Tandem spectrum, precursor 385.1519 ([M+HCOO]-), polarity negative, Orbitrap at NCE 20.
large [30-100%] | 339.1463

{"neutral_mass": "340.1535", "candidate_formulas": "C18H20N4O3 (+0.5 ppm), C11H20N10OS (-1.6 ppm), C10H24N6O5S (+2.4 ppm), C14H24F3N2O2P (+2.8 ppm); 26 CHNOPSFCl formulas within 5 ppm", "formula": "C18H20N4O3", "fragments": "339.1463 C18H19N4O3-", "groups": "amide; methoxy; benzene ring", "smiles": "COc1ccc(NC(=O)Cn2c(C)cc(-c3nnc(C)o3)c2C)cc1"}
